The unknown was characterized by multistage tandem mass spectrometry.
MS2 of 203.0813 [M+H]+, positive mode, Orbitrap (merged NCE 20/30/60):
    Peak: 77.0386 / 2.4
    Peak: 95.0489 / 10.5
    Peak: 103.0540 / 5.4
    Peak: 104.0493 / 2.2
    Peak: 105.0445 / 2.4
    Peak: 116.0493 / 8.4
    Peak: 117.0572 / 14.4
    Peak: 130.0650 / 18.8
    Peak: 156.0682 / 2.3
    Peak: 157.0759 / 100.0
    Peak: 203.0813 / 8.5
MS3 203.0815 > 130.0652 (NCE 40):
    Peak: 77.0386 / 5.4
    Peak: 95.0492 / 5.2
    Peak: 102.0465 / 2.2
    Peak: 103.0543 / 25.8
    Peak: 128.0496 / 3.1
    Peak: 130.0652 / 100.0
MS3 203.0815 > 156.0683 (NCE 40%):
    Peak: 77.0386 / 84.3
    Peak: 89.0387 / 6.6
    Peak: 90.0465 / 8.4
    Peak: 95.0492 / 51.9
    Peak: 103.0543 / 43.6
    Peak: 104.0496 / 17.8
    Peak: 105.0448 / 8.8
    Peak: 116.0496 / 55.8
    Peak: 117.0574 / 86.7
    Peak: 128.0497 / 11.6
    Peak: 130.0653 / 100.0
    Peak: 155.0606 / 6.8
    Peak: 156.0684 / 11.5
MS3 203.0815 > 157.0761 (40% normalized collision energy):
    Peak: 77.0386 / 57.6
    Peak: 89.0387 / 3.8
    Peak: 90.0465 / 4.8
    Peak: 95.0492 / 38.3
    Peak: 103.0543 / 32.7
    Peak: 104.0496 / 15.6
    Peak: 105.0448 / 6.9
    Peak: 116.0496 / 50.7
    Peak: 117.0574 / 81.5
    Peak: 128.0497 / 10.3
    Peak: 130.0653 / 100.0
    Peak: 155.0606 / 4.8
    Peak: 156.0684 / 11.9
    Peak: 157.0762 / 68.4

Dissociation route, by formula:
C11H11N2O2+ -(CH3O2)-> C10H8N2+
C11H11N2O2+ -(CH2O2)-> C10H9N2+
1. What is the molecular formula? C11H10N2O2
2. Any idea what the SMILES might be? O=C(O)Cc1ccn(-c2ccccc2)n1
